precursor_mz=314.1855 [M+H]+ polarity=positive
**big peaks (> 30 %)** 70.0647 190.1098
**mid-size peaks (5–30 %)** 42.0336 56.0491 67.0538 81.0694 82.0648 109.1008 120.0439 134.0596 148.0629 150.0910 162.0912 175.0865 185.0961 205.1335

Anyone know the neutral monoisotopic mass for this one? 313.1790
Formula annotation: C18H23N3O2
Peak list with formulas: 190.1098 C11H14N2O+, 162.0912 C10H12NO+, 150.0910 C9H12NO+, 134.0596 C8H8NO+, 70.0647 C4H8N+
Top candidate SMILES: COc1ccccc1N1CCN(Cc2cc(C3CC3)on2)CC1
MS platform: Orbitrap ID-X
Which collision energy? 60% (normalized)
